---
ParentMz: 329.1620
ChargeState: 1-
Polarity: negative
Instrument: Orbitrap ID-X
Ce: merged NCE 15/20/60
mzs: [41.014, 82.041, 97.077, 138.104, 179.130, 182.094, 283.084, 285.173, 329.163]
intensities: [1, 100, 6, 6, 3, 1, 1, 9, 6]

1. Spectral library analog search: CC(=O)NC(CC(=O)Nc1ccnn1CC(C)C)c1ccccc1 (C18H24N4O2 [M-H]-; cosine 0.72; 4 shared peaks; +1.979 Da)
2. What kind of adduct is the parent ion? [M-H]-
3. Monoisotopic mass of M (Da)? 330.1692
4. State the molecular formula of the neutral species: C17H22N4O3
5. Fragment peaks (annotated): 285.173 C16H21N4O-; 138.104 C7H12N3-; 82.041 C3H4N3-
6. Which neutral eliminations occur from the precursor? CO2 (carbon dioxide) to 285.173
7. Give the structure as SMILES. CC(C)Cn1ncnc1CN1CCOc2ccccc2C1C(=O)O
